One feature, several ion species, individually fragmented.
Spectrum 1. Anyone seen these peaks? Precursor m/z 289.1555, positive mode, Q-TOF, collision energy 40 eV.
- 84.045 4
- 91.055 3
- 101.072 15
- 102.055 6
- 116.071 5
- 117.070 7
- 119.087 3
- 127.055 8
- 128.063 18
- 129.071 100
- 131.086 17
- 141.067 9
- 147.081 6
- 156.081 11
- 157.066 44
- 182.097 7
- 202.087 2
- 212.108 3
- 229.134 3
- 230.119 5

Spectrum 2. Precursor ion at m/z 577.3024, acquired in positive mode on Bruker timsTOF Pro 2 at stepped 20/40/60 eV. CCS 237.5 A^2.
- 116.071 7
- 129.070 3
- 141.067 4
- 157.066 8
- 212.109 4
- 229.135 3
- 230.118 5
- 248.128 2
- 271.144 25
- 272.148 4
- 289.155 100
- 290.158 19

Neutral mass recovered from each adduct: 288.1482 from 289.1555 as [M+H]+; 288.1476 from 577.3024 as [2M+H]+.
1. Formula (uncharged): C16H20N2O3
2. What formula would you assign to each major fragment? from the [M+H]+ precursor, 157.066 C11H9O+; 131.086 C10H11+; 129.071 C10H9+; 128.063 C10H8+; 101.072 C4H9N2O+
3. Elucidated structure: CC(=O)N1CC(NC(=O)C2(O)CCc3ccccc3C2)C1
